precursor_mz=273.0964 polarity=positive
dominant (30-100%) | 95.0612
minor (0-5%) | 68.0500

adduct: [M+H]+
formula: C11H11F3N4O
precursor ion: C11H12F3N4O+
smiles: Cn1cc(Cc2nc(C3(C(F)(F)F)CC3)no2)cn1
instrument: Bruker timsTOF Pro 2
collision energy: 40 eV
ccs: 162.0
